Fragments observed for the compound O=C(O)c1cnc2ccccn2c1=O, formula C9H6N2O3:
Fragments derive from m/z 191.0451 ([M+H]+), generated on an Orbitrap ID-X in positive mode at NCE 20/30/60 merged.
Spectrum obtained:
191.0451 57 C9H7N2O3+
173.0346 26 C9H5N2O2+
147.0552 27 C8H7N2O+
123.0553 30
119.0605 3 C7H7N2+
105.0447 18
96.0446 100
78.0340 13
51.0230 3
